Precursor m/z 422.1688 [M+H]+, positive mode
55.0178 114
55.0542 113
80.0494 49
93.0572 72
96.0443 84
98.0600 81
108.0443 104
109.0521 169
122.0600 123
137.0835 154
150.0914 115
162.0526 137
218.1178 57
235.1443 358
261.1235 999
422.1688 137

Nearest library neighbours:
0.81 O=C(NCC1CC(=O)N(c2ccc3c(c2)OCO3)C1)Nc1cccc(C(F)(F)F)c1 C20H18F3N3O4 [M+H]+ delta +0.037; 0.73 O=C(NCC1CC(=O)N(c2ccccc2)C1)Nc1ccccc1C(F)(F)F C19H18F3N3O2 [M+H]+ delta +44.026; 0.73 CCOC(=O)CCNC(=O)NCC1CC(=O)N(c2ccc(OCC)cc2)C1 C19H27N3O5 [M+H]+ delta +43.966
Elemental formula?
C21H22F3N3O3
Calculated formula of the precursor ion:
C21H23F3N3O3+
Predicted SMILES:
CCOc1ccc(N2CC(CNC(=O)Nc3ccc(C(F)(F)F)cc3)CC2=O)cc1
Instrument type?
Orbitrap ID-X, MSn scans merged into one pseudo-MS2
Which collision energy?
NCE 20/30/40/60 merged
